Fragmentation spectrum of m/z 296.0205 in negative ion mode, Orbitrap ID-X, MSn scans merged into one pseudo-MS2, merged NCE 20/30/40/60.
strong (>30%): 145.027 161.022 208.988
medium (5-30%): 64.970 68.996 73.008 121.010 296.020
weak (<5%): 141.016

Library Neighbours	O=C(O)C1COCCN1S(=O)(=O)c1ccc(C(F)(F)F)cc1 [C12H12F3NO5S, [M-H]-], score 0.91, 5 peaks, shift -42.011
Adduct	[M-H]-
Formula	C10H10F3NO4S
Smiles	CN(CC(=O)O)S(=O)(=O)c1ccc(C(F)(F)F)cc1
